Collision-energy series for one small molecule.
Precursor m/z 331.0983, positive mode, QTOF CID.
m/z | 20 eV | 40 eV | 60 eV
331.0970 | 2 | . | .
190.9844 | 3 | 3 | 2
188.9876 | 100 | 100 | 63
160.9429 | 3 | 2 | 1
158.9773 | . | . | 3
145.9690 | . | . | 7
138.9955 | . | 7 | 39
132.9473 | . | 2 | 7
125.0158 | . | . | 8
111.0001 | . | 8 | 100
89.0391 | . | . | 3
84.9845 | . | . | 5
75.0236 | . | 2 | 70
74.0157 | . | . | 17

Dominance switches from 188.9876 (C8H7Cl2O+) to 111.0001 (C6H4Cl+) across the collision energy range.
1. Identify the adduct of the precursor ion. [M+H]+
2. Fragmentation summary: 188.9876 C8H7Cl2O+, 138.9955 C7H4ClO+, 111.0001 C6H4Cl+
3. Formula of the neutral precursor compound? C15H20Cl2N2O2
4. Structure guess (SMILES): COc1cc(Cl)c(CNC2CCN(C(C)=O)CC2)cc1Cl
5. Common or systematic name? 1-(4-{[(2,5-dichloro-4-methoxyphenyl)methyl]amino}piperidin-1-yl)ethan-1-one
